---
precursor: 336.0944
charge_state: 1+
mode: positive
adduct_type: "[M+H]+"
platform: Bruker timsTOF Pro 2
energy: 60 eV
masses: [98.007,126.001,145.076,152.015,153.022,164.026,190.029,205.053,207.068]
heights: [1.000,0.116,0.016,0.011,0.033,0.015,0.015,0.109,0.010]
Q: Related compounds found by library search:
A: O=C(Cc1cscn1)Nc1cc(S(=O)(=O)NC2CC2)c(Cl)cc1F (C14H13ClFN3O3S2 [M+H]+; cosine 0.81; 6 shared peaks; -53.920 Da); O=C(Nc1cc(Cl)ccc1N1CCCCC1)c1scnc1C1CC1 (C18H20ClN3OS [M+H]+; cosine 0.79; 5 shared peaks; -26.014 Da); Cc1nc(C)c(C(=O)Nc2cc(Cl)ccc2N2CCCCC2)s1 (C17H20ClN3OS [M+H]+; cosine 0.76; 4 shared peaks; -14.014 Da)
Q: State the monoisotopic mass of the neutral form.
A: 335.0859
Q: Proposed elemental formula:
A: C16H18ClN3OS
Q: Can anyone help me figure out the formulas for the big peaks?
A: 205.053 C11H10ClN2+, 126.001 C5H4NOS+, 98.007 C4H4NS+
Q: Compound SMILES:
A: Cc1ncc(C(=O)Nc2cc(Cl)ccc2N2CCCCC2)s1
